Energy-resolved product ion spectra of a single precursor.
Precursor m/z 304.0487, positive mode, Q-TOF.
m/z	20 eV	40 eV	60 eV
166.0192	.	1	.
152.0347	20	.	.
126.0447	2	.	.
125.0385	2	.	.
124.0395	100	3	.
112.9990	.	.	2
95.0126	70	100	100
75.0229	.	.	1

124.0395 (C6H6NO2+) dominates at low energy and 95.0126 (C5H3O2+) at high energy.
Which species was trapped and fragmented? [M+H]+. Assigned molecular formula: C14H10ClN3O3. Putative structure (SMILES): c1(-c2noc(CNC(=O)c3ccco3)n2)ccc(Cl)cc1.
